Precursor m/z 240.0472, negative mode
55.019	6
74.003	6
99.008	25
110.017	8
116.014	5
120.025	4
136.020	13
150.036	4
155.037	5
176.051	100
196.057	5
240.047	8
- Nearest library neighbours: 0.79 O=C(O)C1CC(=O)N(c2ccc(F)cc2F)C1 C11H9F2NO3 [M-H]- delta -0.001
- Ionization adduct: [M-H]-
- neutral_monoisotopic_mass: 241.0550
- Based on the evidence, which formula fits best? C11H9F2NO3
- Annotate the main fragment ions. 176.051 C10H7FNO-, 136.020 C7H3FNO-, 116.014 C7H2NO-, 99.008 C4H3O3-, 55.019 C3H3O-
- Proposed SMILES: O=C(O)C1CC(=O)N(c2c(F)cccc2F)C1
- Annotated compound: 1-(2,6-difluorophenyl)-5-oxopyrrolidine-3-carboxylic acid
- Instrument: Orbitrap ID-X, MSn scans merged into one pseudo-MS2
- Collision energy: NCE 20/30/40/60 merged
